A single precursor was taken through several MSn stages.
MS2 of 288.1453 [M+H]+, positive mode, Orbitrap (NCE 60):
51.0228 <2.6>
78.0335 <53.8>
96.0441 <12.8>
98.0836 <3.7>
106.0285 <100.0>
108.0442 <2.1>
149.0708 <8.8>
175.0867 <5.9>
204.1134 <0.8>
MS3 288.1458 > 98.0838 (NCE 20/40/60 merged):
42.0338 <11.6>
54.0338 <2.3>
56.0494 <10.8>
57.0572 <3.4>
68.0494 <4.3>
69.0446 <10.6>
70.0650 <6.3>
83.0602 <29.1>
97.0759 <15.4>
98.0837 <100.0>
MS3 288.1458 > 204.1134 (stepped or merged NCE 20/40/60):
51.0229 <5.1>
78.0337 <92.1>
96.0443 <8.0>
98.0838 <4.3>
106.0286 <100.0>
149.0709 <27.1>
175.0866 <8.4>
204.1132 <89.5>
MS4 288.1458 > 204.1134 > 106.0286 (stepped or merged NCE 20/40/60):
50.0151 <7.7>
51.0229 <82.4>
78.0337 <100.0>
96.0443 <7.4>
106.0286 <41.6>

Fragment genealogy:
C14H18N5O2+ -(C9H8N3O2)-> C5H10N2+
C14H18N5O2+ -(C3H4N2O)-> C11H14N3O+ -(C5H10N2)-> C6H4NO+
Question: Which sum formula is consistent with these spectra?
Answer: C14H17N5O2
Question: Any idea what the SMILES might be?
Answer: Cc1nc(CN2CCN(C(=O)c3cccnc3)CC2)no1
